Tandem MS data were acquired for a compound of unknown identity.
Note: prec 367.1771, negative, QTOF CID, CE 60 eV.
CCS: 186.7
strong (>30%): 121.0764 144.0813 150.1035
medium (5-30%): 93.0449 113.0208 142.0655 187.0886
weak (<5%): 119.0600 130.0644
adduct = [M+HCOO]-
neutral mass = 322.1794
precursor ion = C20H23N4O3-
formula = C19H22N4O
rdbe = 11
smiles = Cc1cccc2c(CC(=O)NCc3[nH]nc4c3CCCC4)c[nH]c12
name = 2-(7-methyl-1H-indol-3-yl)-N-[(4,5,6,7-tetrahydro-2H-indazol-3-yl)methyl]acetamide
